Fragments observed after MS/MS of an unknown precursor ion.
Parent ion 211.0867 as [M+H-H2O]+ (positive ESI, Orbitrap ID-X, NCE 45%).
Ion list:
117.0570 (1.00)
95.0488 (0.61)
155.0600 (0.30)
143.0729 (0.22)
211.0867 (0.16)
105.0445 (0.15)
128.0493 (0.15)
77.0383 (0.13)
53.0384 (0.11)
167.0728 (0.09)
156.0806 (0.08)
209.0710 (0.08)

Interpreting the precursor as [M+H-H2O]+ gives M = 211.0867 + 17.0033, i.e. 228.0900 Da.
8 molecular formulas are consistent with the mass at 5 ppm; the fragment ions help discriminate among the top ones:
C13H12N2O2 +0.5 ppm, 100%
C5H14ClFN6O -0.8 ppm, 50%
C10H13FN2O3 -4.5 ppm, 79%
With C13H12N2O2, the peak at m/z 167.0728 becomes C12H9N+; with C10H13FN2O3 it stays unassigned.
Best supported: C13H12N2O2, mass error +0.5 ppm, RDBE 9.
Product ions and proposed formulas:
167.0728 C12H9N+, loss of CH2NO
155.0600 C10H7N2+, loss of C3H4O
105.0445 C6H5N2+, loss of C7H6O
77.0383 C6H5+, loss of C7H6N2O; phenyl
Substructures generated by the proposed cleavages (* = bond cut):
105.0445 *c1nn(*)c2c1CCC2
77.0383 *c1ccccc1
Candidate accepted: C(=O)(O)c1nn(-c2ccccc2)c2c1CCC2, C13H12N2O2.
